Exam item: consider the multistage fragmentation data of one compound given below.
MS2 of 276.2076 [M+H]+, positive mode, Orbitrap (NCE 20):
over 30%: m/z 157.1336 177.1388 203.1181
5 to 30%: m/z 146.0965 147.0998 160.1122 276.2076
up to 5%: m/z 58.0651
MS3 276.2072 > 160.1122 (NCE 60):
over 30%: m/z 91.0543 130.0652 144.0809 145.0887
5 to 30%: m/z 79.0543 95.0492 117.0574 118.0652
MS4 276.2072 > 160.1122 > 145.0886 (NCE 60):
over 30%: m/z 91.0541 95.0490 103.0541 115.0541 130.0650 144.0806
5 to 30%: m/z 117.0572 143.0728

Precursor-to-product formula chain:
C16H26N3O+ -(C5H12N2O)-> C11H14N+ -(CH3)-> C10H11N+
Determine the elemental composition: C16H25N3O. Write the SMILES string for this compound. CCC(C)NC(=O)NCC(C)N1CCc2ccccc21.
